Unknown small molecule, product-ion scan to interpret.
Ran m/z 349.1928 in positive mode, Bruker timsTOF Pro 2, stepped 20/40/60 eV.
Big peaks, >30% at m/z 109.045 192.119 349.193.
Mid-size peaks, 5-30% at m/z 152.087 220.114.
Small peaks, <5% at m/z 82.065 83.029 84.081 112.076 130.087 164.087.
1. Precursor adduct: [M+H]+
2. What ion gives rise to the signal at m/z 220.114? C13H15FNO+
3. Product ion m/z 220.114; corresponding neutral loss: C6H11NO2
4. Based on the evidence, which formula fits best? C19H25FN2O3
5. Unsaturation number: 8
6. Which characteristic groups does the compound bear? carboxylic acid, amide, tertiary amine, benzene ring, piperidine, aryl fluoride
7. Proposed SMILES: O=C(O)C1CCN(C(=O)C2CCCN(Cc3cccc(F)c3)C2)CC1
